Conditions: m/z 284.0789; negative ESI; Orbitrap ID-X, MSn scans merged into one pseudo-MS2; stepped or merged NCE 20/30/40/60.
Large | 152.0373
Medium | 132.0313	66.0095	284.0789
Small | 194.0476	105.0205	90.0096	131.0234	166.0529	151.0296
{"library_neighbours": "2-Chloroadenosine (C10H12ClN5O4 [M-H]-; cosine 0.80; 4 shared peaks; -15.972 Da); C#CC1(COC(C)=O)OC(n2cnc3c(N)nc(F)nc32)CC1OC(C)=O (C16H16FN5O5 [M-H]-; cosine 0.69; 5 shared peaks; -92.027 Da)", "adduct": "[M-H]-", "formula": "C10H12FN5O4", "fragments": "152.0373 C5H3FN5-, 132.0313 C5H2N5-", "neutral_losses": "C5H8O4 (an anhydropentose) to 152.0373", "groups": "alcohol; imidazole; pyrimidine; aryl fluoride", "smiles": "C(O)C1OC(n2cnc3c(N)nc(F)nc32)C(O)C1O", "name": "Fludarabine"}
